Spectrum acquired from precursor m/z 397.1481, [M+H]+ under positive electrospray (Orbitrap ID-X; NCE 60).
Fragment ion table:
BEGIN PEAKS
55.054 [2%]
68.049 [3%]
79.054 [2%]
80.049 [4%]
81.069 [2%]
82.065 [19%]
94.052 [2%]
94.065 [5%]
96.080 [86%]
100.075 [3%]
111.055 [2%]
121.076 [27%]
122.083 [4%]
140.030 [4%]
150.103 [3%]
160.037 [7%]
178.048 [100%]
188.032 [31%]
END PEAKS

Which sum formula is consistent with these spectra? C18H19F3N4O3
Enter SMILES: COCc1nnc(C23CCC2CCN3C(=O)Cc2cc(C(F)(F)F)ccn2)o1
